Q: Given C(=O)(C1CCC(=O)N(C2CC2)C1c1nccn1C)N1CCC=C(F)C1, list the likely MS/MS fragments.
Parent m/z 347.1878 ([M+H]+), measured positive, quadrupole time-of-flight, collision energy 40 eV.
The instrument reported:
85.0458 (18) 95.0612 (11) 121.0767 (10) 128.0516 (11) 133.0768 (50) 135.0924 (11) 161.0723 (100) 163.0871 (10) 174.1034 (11) 189.0668 (96) 246.1246 (23)
CCS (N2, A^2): 180.0
